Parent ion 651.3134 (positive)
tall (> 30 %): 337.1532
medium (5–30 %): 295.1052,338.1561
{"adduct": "[2M+Na]+", "formula": "C18H22N2O3", "smiles": "CC(C)OC(=O)c1ccn(Cc2cccc(C(C)C)n2)c(=O)c1", "name": "propan-2-yl 2-oxo-1-{[6-(propan-2-yl)pyridin-2-yl]methyl}-1,2-dihydropyridine-4-carboxylate", "instrument": "Bruker timsTOF Pro 2", "collision_energy": "stepped 20/40/60 eV", "ccs": "260.1"}
